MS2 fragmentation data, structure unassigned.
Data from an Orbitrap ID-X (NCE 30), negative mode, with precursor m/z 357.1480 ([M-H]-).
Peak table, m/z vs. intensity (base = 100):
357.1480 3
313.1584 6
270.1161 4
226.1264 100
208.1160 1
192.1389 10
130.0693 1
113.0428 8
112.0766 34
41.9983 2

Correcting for [M-H]-, the parent compound comes out at 357.1480 + 1.0073 = 358.1553 Da.
39 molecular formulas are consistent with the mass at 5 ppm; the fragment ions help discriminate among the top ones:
C10H27N6O4PS +0.2 ppm, 97%
C16H26N2O5S -2.7 ppm, 100%
C14H25F3N2O3S +4.1 ppm, 97%
Formula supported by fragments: C16H26N2O5S, -2.7 ppm, RDBE 5.
Explained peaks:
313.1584 C15H25N2O3S-, loss of carbon dioxide (CO2)
270.1161 C13H20NO3S-, loss of C3H5NO2
226.1264 C12H20NOS-, loss of C4H5NO4
192.1389 C12H18NO-, loss of C4H7NO4S
113.0428 C6H9S-, loss of C10H16N2O5
112.0766 C6H10NO-, loss of C10H15NO4S
Rough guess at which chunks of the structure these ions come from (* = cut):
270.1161 *SCCCCC=C(NC(=O)C1CC1(C)C)C(=O)O
226.1264 *SCCCCC=C(*)NC(=O)C1CC1(C)C
192.1389 *CCCCC=C(*)NC(=O)C1CC1(C)C
112.0766 *NC(=O)C1CC1(C)C
The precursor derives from Cilastatin (C16H26N2O5S), SMILES CC1(C)CC1C(=O)NC(=CCCCCSCC(N)C(=O)O)C(=O)O.
